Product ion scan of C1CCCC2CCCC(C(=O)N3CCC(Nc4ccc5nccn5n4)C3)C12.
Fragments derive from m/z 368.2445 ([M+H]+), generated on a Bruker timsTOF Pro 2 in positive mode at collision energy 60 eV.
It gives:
234.186 29
204.126 15
175.096 8
161.083 12
135.067 100
120.056 16
95.087 37
81.071 27
